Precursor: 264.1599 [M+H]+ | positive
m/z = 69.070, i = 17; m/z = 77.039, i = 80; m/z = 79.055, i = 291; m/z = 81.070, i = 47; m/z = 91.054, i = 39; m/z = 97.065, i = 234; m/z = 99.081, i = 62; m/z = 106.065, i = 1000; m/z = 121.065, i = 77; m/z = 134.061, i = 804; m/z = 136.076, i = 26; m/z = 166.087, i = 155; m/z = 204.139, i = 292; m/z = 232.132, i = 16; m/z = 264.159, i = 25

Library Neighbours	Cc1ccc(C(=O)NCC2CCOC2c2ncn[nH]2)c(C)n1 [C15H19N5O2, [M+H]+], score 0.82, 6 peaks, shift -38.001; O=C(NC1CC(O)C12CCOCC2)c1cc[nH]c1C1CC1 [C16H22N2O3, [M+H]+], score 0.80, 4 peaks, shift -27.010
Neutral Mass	263.1521
Formula	C15H21NO3
Fragments	204.139 C13H18NO+, 166.087 C9H12NO2+, 134.061 C8H8NO+, 121.065 C8H9O+, 106.065 C7H8N+, 97.065 C6H9O+, 79.055 C6H7+, 77.039 C6H5+
Rdbe	6
Groups	amide, methoxy, benzene ring
Smiles	C1CC(C)(NC(=O)C(OC)c2ccccc2)CCO1
Instrument	Bruker timsTOF Pro 2
Collision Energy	20/40/60 eV combined
Ccs	159.6
